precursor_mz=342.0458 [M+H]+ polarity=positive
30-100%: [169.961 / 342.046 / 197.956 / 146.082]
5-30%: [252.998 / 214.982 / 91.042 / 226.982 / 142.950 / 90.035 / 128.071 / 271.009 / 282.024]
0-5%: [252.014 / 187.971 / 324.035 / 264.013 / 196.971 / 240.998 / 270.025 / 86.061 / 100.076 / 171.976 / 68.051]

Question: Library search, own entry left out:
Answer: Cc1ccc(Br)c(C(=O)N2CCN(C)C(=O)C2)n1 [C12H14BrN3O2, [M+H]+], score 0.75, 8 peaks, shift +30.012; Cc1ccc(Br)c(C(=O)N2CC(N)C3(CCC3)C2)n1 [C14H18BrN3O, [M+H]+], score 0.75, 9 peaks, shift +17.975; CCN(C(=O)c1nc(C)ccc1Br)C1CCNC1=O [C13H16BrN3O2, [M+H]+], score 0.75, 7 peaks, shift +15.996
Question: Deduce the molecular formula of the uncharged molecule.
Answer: C13H16BrN3O3
Question: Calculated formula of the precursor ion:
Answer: C13H17BrN3O3+
Question: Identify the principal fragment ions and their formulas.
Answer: 252.998 C10H10BrN2O+, 214.982 C7H8BrN2O+, 197.956 C7H5BrNO+, 169.961 C6H5BrN+, 91.042 C6H5N+
Question: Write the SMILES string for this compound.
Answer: COCC(=O)NC1CN(C(=O)c2nc(C)ccc2Br)C1
Question: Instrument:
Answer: Bruker timsTOF Pro 2
Question: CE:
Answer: 20/40/60 eV combined
Question: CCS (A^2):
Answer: 165.8
